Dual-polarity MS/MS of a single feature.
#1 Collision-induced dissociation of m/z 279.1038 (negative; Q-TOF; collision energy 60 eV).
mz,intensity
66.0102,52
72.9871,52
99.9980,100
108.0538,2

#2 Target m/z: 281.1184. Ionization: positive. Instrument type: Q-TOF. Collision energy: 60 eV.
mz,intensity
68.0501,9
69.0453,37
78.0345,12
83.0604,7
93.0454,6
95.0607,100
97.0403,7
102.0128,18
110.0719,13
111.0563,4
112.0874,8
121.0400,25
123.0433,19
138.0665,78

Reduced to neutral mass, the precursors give 280.1111 from 279.1038 as [M-H]-, 280.1111 from 281.1184 as [M+H]+.
- What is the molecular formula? C11H16N6OS
- What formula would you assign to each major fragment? from the [M+H]+ precursor, 138.0665 C6H8N3O+; 121.0400 C6H5N2O+; 110.0719 C5H8N3+; 102.0128 C2H4N3S+; 95.0607 C5H7N2+
- Suggested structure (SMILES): c1nnc(NC(=O)Nc2c(C)nn(C(C)C)c2C)s1
- Best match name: 3-[3,5-dimethyl-1-(propan-2-yl)-1H-pyrazol-4-yl]-1-(1,3,4-thiadiazol-2-yl)urea
